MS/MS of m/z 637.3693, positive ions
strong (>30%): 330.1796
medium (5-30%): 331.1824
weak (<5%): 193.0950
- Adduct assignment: [2M+Na]+
- Neutral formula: C16H25N3O3
- Determine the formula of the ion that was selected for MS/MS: C32H50N6NaO6+
- Which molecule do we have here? N-(butan-2-yl)-3-({[(2-methoxyphenyl)methyl]carbamoyl}amino)propanamide
- Annotation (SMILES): CCC(C)NC(=O)CCNC(=O)NCc1ccccc1OC
- Which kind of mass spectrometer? Bruker timsTOF Pro 2
- Energy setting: 40 eV
- CCS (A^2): 251.9
